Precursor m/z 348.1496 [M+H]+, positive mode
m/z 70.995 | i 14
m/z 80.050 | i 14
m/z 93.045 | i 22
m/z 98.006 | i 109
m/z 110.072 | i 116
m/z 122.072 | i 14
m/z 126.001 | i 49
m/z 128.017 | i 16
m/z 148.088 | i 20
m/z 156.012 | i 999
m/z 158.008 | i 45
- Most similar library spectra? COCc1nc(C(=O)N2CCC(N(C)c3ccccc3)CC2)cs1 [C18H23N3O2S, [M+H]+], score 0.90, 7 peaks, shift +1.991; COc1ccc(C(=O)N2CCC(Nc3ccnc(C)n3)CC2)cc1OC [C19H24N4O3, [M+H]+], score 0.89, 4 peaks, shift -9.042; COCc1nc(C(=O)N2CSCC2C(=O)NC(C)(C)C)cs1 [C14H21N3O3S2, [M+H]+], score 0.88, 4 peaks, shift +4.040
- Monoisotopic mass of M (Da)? 347.1416
- Assigned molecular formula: C16H21N5O2S
- Fragment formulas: 156.012 C6H6NO2S+; 126.001 C5H4NOS+; 110.072 C5H8N3+; 98.006 C4H4NS+
- In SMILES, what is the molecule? s1cc(C(=O)N2CCC(Nc3ccc(C)nn3)CC2)nc1COC
- Which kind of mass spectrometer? Bruker timsTOF Pro 2
- Energy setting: 60 eV
- Collision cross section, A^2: 177.0
